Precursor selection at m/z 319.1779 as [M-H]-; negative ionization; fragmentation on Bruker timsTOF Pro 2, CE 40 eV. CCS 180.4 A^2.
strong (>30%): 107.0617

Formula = C16H24N4O3
Precursor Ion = C16H23N4O3-
Fragments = 107.0617 C6H7N2-
Smiles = Cc1ccc(NC(=O)CCNC(=O)N2CC(C)OC(C)C2)nc1
Name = 3-[(2,6-dimethylmorpholine-4-carbonyl)amino]-N-(5-methylpyridin-2-yl)propanamide
